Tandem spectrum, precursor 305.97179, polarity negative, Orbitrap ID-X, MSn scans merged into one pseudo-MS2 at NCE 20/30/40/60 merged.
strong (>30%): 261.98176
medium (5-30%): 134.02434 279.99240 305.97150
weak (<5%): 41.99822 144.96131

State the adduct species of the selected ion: [M-H]-. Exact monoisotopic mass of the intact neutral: 306.9803. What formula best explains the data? C14H7Cl2NO3. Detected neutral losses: CO2 (carbon dioxide) to 261.98176. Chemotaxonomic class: Organoheterocyclic compounds > Azoles > Oxazoles. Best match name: Tafamidis. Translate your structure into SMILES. O=C(O)c1ccc2nc(-c3cc(Cl)cc(Cl)c3)oc2c1.
